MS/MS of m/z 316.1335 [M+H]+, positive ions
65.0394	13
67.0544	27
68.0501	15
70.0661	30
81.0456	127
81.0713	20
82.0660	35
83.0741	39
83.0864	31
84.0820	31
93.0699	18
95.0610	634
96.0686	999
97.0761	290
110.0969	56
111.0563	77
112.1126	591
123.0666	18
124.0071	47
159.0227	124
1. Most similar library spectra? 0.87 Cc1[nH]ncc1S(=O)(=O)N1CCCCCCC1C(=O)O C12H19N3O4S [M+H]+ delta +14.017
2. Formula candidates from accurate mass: C13H21N3O4S (+3.0 ppm), C11H23FNO6P (+4.8 ppm), C9H21N3O9 (-4.9 ppm), C15H22ClNO4 (+7.9 ppm), C19H16F3N (+8.7 ppm); 45 CHNOPSFCl formulas within 10 ppm
3. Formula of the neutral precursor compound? C13H21N3O4S
4. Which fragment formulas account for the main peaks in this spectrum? 112.1126 C7H14N+; 97.0761 C5H9N2+; 96.0686 C5H8N2+; 95.0610 C5H7N2+; 81.0456 C4H5N2+
5. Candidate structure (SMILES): Cc1n[nH]c(C)c1S(=O)(=O)N1CCCCCCC1C(=O)O
6. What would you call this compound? 1-[(3,5-dimethyl-1H-pyrazol-4-yl)sulfonyl]azocane-2-carboxylic acid
7. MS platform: Bruker timsTOF Pro 2
8. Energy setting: 60 eV
9. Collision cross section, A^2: 171.4
